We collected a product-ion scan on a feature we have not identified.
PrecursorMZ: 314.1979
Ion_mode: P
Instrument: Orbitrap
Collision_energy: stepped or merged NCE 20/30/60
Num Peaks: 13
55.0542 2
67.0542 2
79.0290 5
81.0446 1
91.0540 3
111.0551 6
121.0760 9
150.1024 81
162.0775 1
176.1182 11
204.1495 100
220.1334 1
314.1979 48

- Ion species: [M+H]+
- Give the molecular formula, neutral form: C17H23N5O
- Translate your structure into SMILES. Cc1cnc(OC2CCN(c3ccnc(C(C)C)n3)CC2)nc1
